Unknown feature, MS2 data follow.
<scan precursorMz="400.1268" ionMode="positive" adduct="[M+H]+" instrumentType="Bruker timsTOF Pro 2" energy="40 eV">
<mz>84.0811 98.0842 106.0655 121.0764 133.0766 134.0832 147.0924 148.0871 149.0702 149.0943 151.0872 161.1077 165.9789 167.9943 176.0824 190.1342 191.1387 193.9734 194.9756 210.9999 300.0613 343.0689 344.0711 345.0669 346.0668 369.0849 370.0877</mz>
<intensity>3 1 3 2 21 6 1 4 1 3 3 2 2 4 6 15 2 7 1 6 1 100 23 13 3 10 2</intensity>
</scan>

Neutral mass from [M+H]+: 400.1268 - 1.0073 = 399.1195 Da.
Of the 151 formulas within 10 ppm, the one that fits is C19H21N5OS2 (+1.9 ppm, RDBE 12).
Assigned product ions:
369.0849 C18H17N4OS2+, loss of methylamine (CH5N)
343.0689 C16H15N4OS2+, loss of C3H7N
210.9999 C8H7N2OS2+, loss of C11H15N3
193.9734 C8H4NOS2+, loss of C11H18N4
190.1342 C11H16N3+, loss of C8H6N2OS2
176.0824 C9H10N3O+, loss of C10H12N2S2
167.9943 C7H6NS2+, loss of C12H16N4O
148.0871 C8H10N3+, loss of C11H12N2OS2
133.0766 C8H9N2+, loss of C11H13N3OS2
The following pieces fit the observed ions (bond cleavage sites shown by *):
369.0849 *CCN(CC*)c1ccc(CNC(=O)c2cnc(-c3ccsc3)s2)cn1
210.9999 *NC(=O)c1cnc(-c2ccsc2)s1
193.9734 *C(=O)c1cnc(-c2ccsc2)s1
190.1342 *Cc1ccc(N2CCN(C)CC2)nc1
We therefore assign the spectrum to CN1CCN(c2ccc(CNC(=O)c3cnc(-c4ccsc4)s3)cn2)CC1, a compound of formula C19H21N5OS2.
